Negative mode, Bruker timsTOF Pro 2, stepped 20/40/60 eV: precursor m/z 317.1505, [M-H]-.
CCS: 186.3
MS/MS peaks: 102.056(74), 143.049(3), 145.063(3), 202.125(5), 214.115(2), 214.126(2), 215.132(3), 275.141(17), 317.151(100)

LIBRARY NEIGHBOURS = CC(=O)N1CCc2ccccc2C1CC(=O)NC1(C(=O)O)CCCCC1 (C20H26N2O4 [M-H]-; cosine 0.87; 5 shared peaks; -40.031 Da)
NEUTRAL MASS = 318.1580
FORMULA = C17H22N2O4
FRAGMENTS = 275.141 C15H19N2O3-; 202.125 C13H16NO-; 143.049 C10H7O-; 102.056 C4H8NO2-
GROUPS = carboxylic acid, amide, benzene ring
SMILES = c12ccccc1C(CC(=O)NC(CC)C(=O)O)N(C(C)=O)CC2
